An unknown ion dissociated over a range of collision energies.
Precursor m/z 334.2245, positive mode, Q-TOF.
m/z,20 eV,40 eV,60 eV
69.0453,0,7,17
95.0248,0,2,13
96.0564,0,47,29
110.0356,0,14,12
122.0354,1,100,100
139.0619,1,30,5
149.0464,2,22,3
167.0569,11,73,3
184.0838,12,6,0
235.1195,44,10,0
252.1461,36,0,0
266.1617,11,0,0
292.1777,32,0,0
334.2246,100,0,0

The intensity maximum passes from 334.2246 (C17H28N5O2+) at low energy to 122.0354 (C5H4N3O+) at high energy.
Question: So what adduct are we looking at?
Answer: [M+H]+
Question: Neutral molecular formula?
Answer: C17H27N5O2
Question: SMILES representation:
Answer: C=CCC(CC)NC(=O)Nc1cnn(CC(=O)NC2CCCC2)c1
